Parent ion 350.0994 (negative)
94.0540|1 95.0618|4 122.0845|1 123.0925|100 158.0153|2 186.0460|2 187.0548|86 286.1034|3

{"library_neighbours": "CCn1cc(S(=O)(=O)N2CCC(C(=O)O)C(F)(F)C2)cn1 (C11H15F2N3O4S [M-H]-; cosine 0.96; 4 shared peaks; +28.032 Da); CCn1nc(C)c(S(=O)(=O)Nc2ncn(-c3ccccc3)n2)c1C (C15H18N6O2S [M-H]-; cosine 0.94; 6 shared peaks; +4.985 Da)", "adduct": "[M-H]-", "candidate_formulas": "C13H19F2N3O4S (+0.7 ppm), C13H17ClF3N5O (-2.0 ppm), C14H18ClN7S (+9.6 ppm); 92 CHNOPSFCl formulas within 10 ppm", "formula": "C13H19F2N3O4S", "fragments": "187.0548 C7H11N2O2S-; 123.0925 C7H11N2-; 95.0618 C5H7N2-", "name": "1-[(1-ethyl-3,5-dimethyl-1H-pyrazol-4-yl)sulfonyl]-3,3-difluoropiperidine-4-carboxylic acid", "smiles": "CCn1nc(C)c(S(=O)(=O)N2CCC(C(=O)O)C(F)(F)C2)c1C", "instrument": "Bruker timsTOF Pro 2", "collision_energy": "40 eV", "ccs": "171.8"}
